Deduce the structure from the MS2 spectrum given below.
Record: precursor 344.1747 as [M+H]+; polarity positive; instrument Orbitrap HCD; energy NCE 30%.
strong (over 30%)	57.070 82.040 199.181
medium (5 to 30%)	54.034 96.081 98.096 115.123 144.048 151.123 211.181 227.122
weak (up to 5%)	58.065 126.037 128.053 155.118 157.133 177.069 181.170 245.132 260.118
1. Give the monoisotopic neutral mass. 343.1678
2. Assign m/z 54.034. C3H4N+
3. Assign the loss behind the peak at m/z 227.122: C3H7N3O2
4. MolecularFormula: C14H25N5O3S
5. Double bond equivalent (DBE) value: 5
6. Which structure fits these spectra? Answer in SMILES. Cn1nncc1S(=O)(=O)N1CCCC(CNC(=O)C(C)(C)C)C1
